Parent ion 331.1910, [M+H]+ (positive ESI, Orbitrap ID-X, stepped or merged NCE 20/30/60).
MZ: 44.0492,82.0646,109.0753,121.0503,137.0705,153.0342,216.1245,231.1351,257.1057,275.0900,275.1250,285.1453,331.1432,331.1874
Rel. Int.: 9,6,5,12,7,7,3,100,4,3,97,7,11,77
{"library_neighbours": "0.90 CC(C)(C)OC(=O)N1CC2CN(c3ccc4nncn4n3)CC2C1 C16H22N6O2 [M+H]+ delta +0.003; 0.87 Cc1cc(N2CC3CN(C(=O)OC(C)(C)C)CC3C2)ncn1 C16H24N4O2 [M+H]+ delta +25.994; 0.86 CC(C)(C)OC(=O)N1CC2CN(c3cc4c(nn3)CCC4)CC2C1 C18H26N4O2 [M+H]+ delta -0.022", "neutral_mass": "330.1844", "candidate_formulas": "C13H26N6O2S (-0.2 ppm), C20H26O4 (+1.9 ppm), C21H22N4 (-2.2 ppm), C10H27FN6O3S (-3.7 ppm); 17 CHNOPSFCl formulas within 5 ppm", "formula": "C21H22N4", "precursor_ion": "C21H23N4+", "fragments": "109.0753 C6H9N2+; 82.0646 C5H8N+; 44.0492 C2H6N+", "rdbe": "13", "groups": "aniline nitrogen; benzene ring; pyrrolidine", "smiles": "Cc1nc2ccccc2nc1N1CC2CN(c3ccccc3)CC2C1"}
